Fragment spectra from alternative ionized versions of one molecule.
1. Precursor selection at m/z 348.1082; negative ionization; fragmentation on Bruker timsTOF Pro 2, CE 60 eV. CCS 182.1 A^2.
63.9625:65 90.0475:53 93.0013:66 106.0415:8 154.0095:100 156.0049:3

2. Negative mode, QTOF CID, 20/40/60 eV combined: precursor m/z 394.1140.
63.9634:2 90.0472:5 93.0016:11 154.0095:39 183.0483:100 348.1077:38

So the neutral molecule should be 349.1155 from 348.1082 as [M-H]-; 349.1158 from 394.1140 as [M+HCOO]-.
- Proposed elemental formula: C18H20FNO3S
- Assign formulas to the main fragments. from the [M+HCOO]- precursor, 348.1077 C18H19FNO3S-; 183.0483 C9H11O2S-; 93.0016 C2H5O2S-; 90.0472 C7H6-
- Which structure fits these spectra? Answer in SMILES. CCS(=O)(=O)c1cccc(CC(=O)NCc2ccc(C)c(F)c2)c1
